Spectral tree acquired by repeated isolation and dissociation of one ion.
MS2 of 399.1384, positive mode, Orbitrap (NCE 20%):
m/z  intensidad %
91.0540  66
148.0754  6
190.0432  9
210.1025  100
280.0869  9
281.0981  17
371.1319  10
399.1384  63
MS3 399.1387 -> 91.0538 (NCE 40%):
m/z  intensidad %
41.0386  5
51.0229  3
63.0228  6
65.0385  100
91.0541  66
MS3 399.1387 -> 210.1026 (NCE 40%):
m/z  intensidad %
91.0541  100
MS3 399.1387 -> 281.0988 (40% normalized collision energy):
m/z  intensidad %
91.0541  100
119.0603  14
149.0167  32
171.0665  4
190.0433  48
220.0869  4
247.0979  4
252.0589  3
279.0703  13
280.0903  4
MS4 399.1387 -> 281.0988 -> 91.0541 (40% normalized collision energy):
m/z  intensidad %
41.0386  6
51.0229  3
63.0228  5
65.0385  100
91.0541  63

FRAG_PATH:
C22H19N6S+ -(C15H12N6S)-> C7H7+
C22H19N6S+ -(C6H4N3)-> C16H15N3S+ -(C9H8N3S)-> C7H7+
Which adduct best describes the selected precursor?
[M+H]+
Chemical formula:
C22H18N6S
What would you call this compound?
1-{[5-(benzylsulfanyl)-4-phenyl-4H-1,2,4-triazol-3-yl]methyl}-1H-benzotriazole
Canonical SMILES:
c1ccc(CSc2nnc(Cn3nnc4ccccc43)n2-c2ccccc2)cc1
